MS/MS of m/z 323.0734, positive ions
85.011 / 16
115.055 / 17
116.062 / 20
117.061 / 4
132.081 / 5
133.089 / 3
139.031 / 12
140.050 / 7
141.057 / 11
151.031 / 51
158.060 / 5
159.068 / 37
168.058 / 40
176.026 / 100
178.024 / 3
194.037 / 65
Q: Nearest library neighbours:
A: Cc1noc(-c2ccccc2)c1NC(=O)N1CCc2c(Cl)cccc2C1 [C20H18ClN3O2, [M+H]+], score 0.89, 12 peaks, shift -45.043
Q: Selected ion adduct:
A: [M+H]+
Q: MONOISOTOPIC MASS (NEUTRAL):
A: 322.0655
Q: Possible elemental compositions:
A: C14H15ClN4OS (+1.9 ppm), C20H7FN4 (+2.0 ppm), C13H20Cl2N2OS (-3.8 ppm); 90 CHNOPSFCl formulas within 10 ppm
Q: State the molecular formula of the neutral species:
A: C14H15ClN4OS
Q: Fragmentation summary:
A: 194.037 C10H9ClNO+; 176.026 C10H7ClN+; 151.031 C9H8Cl+
Q: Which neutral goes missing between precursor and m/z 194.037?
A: C4H7N3S
Q: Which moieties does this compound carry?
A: urea, benzene ring, aryl chloride
Q: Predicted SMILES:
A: CC(NC(=O)N1CCc2cc(Cl)ccc2C1)c1csnn1
Q: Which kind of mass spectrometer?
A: Bruker timsTOF Pro 2
Q: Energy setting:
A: 40 eV
Q: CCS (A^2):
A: 175.9
